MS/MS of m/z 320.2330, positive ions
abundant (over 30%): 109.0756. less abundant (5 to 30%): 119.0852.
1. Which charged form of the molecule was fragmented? [M+H]+
2. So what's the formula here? C18H29N3O2
3. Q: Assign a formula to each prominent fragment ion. 119.0852 C9H11+, 109.0756 C6H9N2+
4. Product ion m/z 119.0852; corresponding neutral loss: C9H19N3O2
5. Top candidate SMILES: Cc1n[nH]c(C)c1CC(C)C(=O)NC1CCCC12CCOCC2
6. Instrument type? Orbitrap ID-X
7. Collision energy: 60% (normalized)
